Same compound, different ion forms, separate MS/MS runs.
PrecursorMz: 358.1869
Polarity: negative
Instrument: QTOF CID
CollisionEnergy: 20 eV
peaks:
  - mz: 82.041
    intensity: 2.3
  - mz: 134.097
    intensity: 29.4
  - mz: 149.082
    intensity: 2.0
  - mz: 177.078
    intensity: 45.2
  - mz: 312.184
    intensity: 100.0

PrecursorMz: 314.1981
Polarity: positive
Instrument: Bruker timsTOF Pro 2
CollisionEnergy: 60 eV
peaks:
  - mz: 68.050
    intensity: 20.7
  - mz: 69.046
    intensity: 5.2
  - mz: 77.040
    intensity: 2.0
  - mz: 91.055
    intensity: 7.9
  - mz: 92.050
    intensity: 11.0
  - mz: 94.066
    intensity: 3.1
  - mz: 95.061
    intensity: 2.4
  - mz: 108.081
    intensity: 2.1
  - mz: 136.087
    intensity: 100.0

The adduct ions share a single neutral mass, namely 313.1887 from 358.1869 as [M+HCOO]-; 313.1908 from 314.1981 as [M+H]+.
FORMULA	C17H23N5O
FRAGMENTS	from the [M+HCOO]- precursor, 312.184 C17H22N5O-, 177.078 C8H9N4O-, 134.097 C9H12N-
SMILES	CCCc1ccc(NC(=O)NC2CCCn3nc(C)nc32)cc1
